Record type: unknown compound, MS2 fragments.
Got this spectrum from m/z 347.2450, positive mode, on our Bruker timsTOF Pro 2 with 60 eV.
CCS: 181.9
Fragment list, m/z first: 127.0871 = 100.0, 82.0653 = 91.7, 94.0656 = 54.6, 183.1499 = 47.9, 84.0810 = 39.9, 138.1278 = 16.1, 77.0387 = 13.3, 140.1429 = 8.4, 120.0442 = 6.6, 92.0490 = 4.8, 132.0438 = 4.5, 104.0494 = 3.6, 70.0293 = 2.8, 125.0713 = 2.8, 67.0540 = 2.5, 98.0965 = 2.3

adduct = [M+H]+
neutral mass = 346.2369
precursor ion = C19H31N4O2+
fragments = 183.1499 C10H19N2O+; 140.1429 C9H18N+; 138.1278 C9H16N+; 127.0871 C6H11N2O+; 94.0656 C6H8N+; 84.0810 C5H10N+; 82.0653 C5H8N+; 77.0387 C6H5+
diagnostic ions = 77.0387 = phenyl
formula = C19H30N4O2
rdbe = 7
groups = amide; tertiary amine; urea; benzene ring; pyrrolidine
smiles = CC(C)CN1CCC(CNC(=O)NCCC(=O)Nc2ccccc2)C1
name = 3-[({[1-(2-methylpropyl)pyrrolidin-3-yl]methyl}carbamoyl)amino]-N-phenylpropanamide
